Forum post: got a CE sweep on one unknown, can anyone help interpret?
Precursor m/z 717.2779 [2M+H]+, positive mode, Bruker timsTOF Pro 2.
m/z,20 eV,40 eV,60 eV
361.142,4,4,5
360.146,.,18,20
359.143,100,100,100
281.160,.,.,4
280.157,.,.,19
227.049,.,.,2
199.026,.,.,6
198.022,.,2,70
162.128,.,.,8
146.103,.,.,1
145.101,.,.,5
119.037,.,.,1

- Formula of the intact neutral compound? C19H22N2O3S
- What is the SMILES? CC1C(c2ccccc2)CCN1C(=O)c1ccc(NS(C)(=O)=O)cc1
